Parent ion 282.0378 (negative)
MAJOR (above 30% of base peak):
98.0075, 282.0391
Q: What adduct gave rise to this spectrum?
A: [M-H]-
Q: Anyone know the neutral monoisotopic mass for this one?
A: 283.0449
Q: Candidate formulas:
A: C11H13N3O2S2 (+0.6 ppm), C13H8F3NO3 (-1.9 ppm), C8H11F2N3O4S (+4.4 ppm), C8H6FN7O4 (-5.1 ppm), C13H11F2NO2S (-9.8 ppm); 44 CHNOPSFCl formulas within 10 ppm
Q: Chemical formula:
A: C11H13N3O2S2
Q: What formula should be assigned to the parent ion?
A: C11H12N3O2S2-
Q: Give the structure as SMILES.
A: Cc1csc(CNc2ccc(S(C)(=O)=O)nc2)n1
Q: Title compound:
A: 6-methanesulfonyl-N-[(4-methyl-1,3-thiazol-2-yl)methyl]pyridin-3-amine
Q: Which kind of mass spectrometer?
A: Bruker timsTOF Pro 2
Q: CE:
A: 20 eV
Q: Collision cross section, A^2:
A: 166.3
